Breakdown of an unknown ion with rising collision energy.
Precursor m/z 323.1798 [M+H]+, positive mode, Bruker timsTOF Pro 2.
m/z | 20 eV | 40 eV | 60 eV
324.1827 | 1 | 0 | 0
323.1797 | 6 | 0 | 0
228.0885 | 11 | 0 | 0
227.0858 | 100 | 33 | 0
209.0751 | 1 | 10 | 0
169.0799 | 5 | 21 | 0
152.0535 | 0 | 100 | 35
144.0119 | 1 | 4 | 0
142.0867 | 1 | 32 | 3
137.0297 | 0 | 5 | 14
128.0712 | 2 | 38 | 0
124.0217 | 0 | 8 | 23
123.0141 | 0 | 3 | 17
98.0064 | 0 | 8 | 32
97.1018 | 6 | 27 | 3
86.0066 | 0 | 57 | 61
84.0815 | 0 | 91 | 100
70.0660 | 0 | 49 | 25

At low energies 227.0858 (C10H15N2O2S+) dominates the spectrum; 84.0815 (C5H10N+) does so at high energies.
Fragments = 227.0858 C10H15N2O2S+, 169.0799 C8H13N2S+, 152.0535 C8H10NS+, 142.0867 C7H12NO2+, 137.0297 C7H7NS+, 128.0712 C6H10NO2+, 124.0217 C6H6NS+, 123.0141 C6H5NS+
Formula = C17H26N2O2S
Smiles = CC1CCCCC1OCC(=O)N1CCCCC1c1nccs1
